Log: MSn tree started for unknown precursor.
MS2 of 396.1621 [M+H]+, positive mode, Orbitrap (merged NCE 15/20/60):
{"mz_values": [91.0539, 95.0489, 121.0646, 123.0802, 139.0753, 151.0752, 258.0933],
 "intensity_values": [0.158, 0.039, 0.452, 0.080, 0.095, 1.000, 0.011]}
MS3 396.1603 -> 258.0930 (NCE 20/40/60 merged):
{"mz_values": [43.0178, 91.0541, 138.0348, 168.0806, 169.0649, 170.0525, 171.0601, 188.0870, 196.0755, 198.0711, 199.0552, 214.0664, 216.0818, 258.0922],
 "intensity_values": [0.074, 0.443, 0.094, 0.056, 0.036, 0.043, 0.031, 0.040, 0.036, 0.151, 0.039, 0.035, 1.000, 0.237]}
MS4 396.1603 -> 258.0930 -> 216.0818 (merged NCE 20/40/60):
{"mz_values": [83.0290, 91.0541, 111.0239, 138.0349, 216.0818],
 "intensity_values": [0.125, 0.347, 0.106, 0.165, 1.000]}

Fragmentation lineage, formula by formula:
C23H23FNO4+ -(C8H10O2)-> C15H13FNO2+ -(C2H2O)-> C13H11FNO+
Question: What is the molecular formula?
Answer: C23H22FNO4
Question: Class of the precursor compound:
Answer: Benzenoids > Benzene and substituted derivatives > Diphenylethers
Question: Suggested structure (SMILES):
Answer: COc1ccc(OC)c(CN(C(C)=O)c2cc(F)ccc2Oc2ccccc2)c1
